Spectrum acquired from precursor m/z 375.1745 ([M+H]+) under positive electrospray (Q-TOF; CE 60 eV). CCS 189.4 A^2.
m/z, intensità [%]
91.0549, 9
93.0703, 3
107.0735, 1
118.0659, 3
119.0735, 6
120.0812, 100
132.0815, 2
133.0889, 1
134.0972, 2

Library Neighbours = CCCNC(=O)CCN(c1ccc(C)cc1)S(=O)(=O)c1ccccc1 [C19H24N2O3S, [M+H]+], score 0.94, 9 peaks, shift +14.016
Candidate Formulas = C20H24ClFN4 (-0.3 ppm), C20H26N2O3S (+2.2 ppm), C14H27N6O2PS (+4.9 ppm); 90 CHNOPSFCl formulas within 10 ppm
Formula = C20H26N2O3S
Precursor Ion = C20H27N2O3S+
Fragments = 120.0812 C8H10N+; 119.0735 C8H9N+; 118.0659 C8H8N+; 93.0703 C7H9+; 91.0549 C7H7+
Smiles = CCCNC(=O)CCN(c1ccc(C)cc1)S(=O)(=O)c1ccc(C)cc1
